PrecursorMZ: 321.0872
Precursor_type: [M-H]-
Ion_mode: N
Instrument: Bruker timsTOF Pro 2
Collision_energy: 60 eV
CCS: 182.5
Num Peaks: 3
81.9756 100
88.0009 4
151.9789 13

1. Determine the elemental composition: C13H17F3N2O2S
2. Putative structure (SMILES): CC(C(=O)NCc1nc(C(F)(F)F)cs1)C1CCOCC1
